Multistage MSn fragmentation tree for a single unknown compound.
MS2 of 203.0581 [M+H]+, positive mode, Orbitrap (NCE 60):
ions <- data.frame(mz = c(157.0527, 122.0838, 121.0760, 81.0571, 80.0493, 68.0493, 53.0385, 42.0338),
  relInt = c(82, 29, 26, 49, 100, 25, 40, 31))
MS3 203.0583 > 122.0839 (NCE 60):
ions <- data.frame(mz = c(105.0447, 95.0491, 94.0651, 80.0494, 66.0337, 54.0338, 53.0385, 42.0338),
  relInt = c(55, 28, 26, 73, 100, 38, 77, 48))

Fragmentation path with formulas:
C8H12ClN2O2+ -(CH2ClO2)-> C7H10N2+
FORMULA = C8H11ClN2O2
SMILES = Cc1nn(C(C)C(=O)O)c(C)c1Cl
